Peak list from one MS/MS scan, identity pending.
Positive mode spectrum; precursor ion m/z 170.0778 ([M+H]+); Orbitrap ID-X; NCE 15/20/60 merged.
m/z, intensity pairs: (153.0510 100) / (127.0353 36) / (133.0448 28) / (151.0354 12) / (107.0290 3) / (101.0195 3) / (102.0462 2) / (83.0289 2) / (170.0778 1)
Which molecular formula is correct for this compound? C9H9F2N. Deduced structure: NC1CC1c1ccc(F)c(F)c1.
